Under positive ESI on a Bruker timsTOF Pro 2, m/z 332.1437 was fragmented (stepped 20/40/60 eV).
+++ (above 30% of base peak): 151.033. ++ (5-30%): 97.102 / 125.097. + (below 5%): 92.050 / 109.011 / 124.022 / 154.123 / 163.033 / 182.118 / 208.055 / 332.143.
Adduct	[M+H]+
Precursor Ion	C17H22N3O2S+
Formula	C17H21N3O2S
Groups	amide; benzene ring; thiazole
Smiles	C1CCCCC1CC(=O)NCC(=O)Nc1nc2ccccc2s1
